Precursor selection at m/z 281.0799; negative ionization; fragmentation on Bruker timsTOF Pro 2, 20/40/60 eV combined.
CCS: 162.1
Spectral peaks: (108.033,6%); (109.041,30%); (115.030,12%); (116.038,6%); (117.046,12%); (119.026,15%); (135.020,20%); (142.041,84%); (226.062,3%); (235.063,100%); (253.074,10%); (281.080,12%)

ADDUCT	[M-H]-
FORMULA	C13H10N6O2
SMILES	c1(C(=O)Nc2cnccc2O)cccc(-n2cnnn2)c1
